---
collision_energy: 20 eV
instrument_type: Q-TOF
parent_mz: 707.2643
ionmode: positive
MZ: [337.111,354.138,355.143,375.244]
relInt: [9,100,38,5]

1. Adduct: [2M+H]+
2. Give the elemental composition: C18H16FN5O2
